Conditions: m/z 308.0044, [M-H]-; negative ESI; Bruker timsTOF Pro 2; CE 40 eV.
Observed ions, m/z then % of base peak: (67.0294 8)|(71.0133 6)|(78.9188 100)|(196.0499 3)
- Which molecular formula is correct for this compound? C12H12BrN3O2
- SMILES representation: COc1ccc(Br)cc1CNC(=O)c1cc[nH]n1
